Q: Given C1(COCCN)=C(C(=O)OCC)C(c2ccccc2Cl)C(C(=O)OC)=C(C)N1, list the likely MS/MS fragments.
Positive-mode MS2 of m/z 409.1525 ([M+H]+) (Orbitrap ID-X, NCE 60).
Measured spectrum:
{"peaks": [[42.0336, 17, "C2H4N+"], [44.0492, 75, "C2H6N+"], [115.0538, 18], [137.0149, 70], [142.0649, 75, "C10H8N+"], [143.0726, 39, "C10H9N+"], [148.0389, 15], [149.0150, 100], [163.0306, 17, "C10H8Cl+"], [165.0100, 92], [170.0598, 73, "C11H8NO+"], [176.0341, 50], [178.0417, 45, "C10H9ClN+"], [184.0755, 19, "C12H10NO+"], [204.0573, 17, "C12H11ClN+"], [206.0367, 27, "C11H9ClNO+"], [208.0604, 44, "C10H10NO4+"], [220.0524, 42, "C12H11ClNO+"], [232.0525, 27, "C13H11ClNO+"], [260.0473, 19, "C14H11ClNO2+"]]}
